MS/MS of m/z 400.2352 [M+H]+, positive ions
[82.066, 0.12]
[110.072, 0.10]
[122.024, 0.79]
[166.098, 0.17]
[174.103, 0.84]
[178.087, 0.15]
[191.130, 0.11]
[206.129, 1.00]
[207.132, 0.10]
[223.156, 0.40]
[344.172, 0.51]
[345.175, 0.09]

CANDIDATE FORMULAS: C18H36ClF2N3S (-1.8 ppm), C21H29N5O3 (+2.2 ppm), C12H34N9O2PS (-3.6 ppm), C26H29N3O (-7.9 ppm), C15H34FN5O4S (-9.1 ppm); 53 CHNOPSFCl formulas within 10 ppm
FORMULA: C21H29N5O3
GROUPS: amide; methoxy; pyridine; pyrrolidine; pyrimidine
SMILES: COC1CC(CNC(=O)c2cccnc2OCC(C)C)N(c2cc(C)ncn2)C1
INSTRUMENT: Bruker timsTOF Pro 2
COLLISION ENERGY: 40 eV
CCS: 201.4
